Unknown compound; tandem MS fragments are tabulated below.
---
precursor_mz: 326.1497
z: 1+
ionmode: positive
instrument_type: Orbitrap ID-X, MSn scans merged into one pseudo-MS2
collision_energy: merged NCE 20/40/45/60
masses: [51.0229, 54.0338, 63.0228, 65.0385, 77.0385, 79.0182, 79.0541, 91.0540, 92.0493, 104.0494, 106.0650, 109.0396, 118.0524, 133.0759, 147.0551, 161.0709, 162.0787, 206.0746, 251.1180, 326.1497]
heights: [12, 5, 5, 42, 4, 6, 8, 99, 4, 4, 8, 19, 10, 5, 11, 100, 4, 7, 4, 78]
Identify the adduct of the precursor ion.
[M+H]+
Chemical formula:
C18H19N3O3
Translate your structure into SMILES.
Cn1nccc1-c1ccc(CNC(=O)COCc2ccccc2)o1
